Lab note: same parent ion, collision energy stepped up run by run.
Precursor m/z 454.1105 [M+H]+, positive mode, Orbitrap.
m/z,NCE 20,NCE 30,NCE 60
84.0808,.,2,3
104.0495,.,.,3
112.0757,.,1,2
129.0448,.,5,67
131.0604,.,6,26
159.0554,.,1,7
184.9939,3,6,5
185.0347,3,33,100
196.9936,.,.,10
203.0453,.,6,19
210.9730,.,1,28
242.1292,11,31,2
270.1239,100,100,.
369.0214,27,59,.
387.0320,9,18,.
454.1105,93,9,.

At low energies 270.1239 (C15H16N3O2+) dominates the spectrum; 185.0347 (C10H5N2O2+) does so at high energies.
fragments: 369.0214 C17H10ClN4O2S+; 270.1239 C15H16N3O2+; 242.1292 C14H16N3O+; 210.9730 C8H4ClN2OS+; 185.0347 C10H5N2O2+; 131.0604 C8H7N2+; 129.0448 C8H5N2+
formula: C22H20ClN5O2S
class: Organoheterocyclic compounds > Benzopyrazoles > Indazoles
name: N~1~-(6-CHLORO-1,3-BENZOTHIAZOL-2-YL)-2-[3-(PIPERIDINOCARBONYL)-1H-INDAZOL-1-YL]ACETAMIDE
smiles: O=C(Cn1nc(C(=O)N2CCCCC2)c2ccccc21)Nc1nc2ccc(Cl)cc2s1
